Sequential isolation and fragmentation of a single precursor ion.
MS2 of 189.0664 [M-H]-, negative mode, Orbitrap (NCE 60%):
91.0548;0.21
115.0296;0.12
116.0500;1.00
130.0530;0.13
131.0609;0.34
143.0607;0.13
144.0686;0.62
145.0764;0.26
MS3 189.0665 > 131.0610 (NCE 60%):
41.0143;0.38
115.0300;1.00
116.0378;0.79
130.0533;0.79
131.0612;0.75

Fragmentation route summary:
C10H9N2O2- -(C2H2O2)-> C8H7N2-
Which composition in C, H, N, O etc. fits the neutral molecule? C10H10N2O2. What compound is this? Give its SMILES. Cc1ccc2c(c1)ncn2CC(=O)O.
